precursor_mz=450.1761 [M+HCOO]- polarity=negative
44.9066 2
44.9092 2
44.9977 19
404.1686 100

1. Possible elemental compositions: C20H22F3N5O (+0.6 ppm), C19H29F2NO4S (-1.6 ppm), C18H27N7S2 (+2.4 ppm), C14H32FN3O5S2 (+2.9 ppm), C14H33ClFN5OS2 (-5.0 ppm); 56 CHNOPSFCl formulas within 5 ppm
2. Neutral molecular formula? C20H22F3N5O
3. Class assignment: Azoles / Imidazoles
4. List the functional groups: tertiary amine; benzene ring; piperidine; imidazole; trifluoromethyl
5. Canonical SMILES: CN1CCC(CNc2ccc3ncc(-c4cccc(OC(F)(F)F)c4)n3n2)CC1
6. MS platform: Orbitrap ID-X
7. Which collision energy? NCE 15
